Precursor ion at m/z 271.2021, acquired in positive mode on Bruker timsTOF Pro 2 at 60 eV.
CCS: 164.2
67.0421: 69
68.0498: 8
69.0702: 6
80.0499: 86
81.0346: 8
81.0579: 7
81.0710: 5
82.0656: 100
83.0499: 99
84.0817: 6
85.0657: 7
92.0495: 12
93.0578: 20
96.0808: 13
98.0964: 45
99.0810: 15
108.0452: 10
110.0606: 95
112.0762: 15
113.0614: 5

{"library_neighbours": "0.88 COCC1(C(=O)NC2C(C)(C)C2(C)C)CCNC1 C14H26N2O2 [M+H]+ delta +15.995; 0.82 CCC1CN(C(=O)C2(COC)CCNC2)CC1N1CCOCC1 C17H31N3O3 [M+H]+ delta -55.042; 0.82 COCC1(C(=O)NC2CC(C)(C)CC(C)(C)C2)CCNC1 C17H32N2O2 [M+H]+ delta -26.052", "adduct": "[M+H]+", "neutral_mass": "270.1943", "candidate_formulas": "C14H26N2O3 (+1.8 ppm), C12H23FN6 (-7.4 ppm), C7H23FN8O2 (+7.5 ppm), C14H26F4 (-8.3 ppm)", "formula": "C14H26N2O3", "fragments": "110.0606 C6H8NO+, 83.0499 C5H7O+, 82.0656 C5H8N+, 80.0499 C5H6N+, 67.0421 C4H5N+", "smiles": "C1(COC)(C(=O)N2CCC(C)C(OC)C2)CCNC1"}
